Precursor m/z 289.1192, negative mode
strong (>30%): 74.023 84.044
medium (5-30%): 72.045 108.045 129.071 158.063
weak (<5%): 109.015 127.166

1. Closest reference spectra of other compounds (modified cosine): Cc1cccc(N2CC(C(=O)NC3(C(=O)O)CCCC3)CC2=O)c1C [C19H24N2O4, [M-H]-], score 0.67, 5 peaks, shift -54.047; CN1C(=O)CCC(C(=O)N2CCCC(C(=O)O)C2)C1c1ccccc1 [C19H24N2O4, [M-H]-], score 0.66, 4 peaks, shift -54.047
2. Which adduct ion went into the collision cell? [M-H]-
3. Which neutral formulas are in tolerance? C15H18N2O4 (-0.6 ppm), C18H17F3 (-6.1 ppm), C14H23ClO4 (-6.9 ppm), C13H17F3N2O2 (+7.8 ppm), C11H14N8O2 (+8.6 ppm); 28 CHNOPSFCl formulas within 10 ppm
4. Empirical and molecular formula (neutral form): C15H18N2O4
5. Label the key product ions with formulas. 158.063 C10H8NO-, 129.071 C10H9-, 108.045 C6H6NO-, 84.044 C4H6NO-, 74.023 C2H4NO2-, 72.045 C3H6NO-
6. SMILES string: CN1C(=O)CCC(C(=O)NCC(=O)O)C1c1ccccc1
7. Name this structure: 2-[(1-methyl-6-oxo-2-phenylpiperidin-3-yl)formamido]acetic acid
8. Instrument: Bruker timsTOF Pro 2
9. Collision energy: 60 eV
10. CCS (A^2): 176.7
